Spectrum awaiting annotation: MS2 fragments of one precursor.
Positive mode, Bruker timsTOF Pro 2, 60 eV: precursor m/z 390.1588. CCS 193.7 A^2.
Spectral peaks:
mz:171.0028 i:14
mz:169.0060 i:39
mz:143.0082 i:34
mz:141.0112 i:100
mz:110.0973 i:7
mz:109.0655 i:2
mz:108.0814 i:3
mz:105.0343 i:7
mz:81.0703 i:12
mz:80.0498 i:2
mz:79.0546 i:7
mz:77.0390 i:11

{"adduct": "[M+H]+", "formula": "C20H24ClN3O3", "smiles": "CC(C)c1noc(C23CCCC2CN(Cc2ccc(C(=O)O)c(Cl)c2)C3)n1"}
